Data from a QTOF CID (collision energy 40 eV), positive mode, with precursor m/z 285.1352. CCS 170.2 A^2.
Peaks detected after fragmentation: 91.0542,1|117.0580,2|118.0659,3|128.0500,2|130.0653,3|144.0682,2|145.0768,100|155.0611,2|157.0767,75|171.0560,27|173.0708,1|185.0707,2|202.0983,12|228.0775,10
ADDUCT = [M+H]+
PRECURSOR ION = C15H17N4O2+
FRAGMENTS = 228.0775 C12H10N3O2+; 202.0983 C11H12N3O+; 171.0560 C10H7N2O+; 157.0767 C10H9N2+; 145.0768 C9H9N2+
FORMULA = C15H16N4O2
RDBE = 10
GROUPS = amide; urea; benzene ring; pyridine
NAME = 2-[(cyclopropylcarbamoyl)amino]-N-(quinolin-3-yl)acetamide
SMILES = N(C(=O)NCC(=O)Nc1cnc2ccccc2c1)C1CC1
